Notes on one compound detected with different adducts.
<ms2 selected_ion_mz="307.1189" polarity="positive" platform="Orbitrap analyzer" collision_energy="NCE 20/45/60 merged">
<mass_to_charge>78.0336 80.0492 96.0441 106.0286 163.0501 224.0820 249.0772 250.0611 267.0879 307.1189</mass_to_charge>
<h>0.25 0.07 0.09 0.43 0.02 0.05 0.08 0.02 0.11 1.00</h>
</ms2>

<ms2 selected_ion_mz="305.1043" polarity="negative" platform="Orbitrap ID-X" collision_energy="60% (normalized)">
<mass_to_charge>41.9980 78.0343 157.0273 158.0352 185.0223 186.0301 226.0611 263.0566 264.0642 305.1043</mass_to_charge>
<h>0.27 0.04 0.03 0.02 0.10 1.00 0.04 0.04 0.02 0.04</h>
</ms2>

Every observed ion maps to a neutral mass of 306.1116 from 307.1189 as [M+H]+; 306.1116 from 305.1043 as [M-H]-.
- Neutral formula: C17H14N4O2
- Which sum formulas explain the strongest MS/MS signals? from the [M-H]- precursor, 263.0566 C14H7N4O2-, 226.0611 C12H8N3O2-, 186.0301 C9H4N3O2-, 185.0223 C9H3N3O2-, 41.9980 CNO-
- Which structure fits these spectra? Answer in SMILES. O=C(Nc1ccc2ncn(C3CC3)c(=O)c2c1)c1cccnc1
